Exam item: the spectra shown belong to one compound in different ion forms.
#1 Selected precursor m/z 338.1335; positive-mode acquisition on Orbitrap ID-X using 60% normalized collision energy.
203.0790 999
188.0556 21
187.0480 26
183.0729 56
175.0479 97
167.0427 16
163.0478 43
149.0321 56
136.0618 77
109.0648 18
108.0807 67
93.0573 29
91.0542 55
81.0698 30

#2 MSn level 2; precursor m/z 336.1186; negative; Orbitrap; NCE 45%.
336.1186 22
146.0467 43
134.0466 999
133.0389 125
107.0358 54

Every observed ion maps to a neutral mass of 337.1262 from 338.1335 as [M+H]+, 337.1259 from 336.1186 as [M-H]-.
Elemental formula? C14H14F3N7. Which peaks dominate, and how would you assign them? from the [M-H]- precursor, 146.0467 C6H4N5-; 134.0466 C5H4N5-; 133.0389 C5H3N5-. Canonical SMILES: FC(F)(F)c1nc(CNc2ncnc3nc[nH]c23)c2n1CCCC2.
